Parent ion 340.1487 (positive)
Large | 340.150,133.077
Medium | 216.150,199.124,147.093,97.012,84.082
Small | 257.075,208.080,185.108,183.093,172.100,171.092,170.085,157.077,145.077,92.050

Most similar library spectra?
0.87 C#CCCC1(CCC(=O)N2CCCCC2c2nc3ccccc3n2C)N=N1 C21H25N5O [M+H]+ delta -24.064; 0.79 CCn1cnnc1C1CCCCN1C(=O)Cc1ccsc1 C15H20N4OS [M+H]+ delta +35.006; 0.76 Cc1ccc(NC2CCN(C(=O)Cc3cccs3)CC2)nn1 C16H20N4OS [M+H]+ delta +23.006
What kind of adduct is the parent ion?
[M+H]+
What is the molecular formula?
C19H21N3OS
Anything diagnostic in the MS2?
84.082 = tetrahydropyridinium (piperidine type)
Identify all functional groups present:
amide, benzene ring, piperidine, thiophene, imidazole
Resolved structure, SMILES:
Cn1c(C2CCCCN2C(=O)Cc2cccs2)nc2ccccc21
MS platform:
Bruker timsTOF Pro 2
Which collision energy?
stepped 20/40/60 eV
CCS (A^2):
175.3
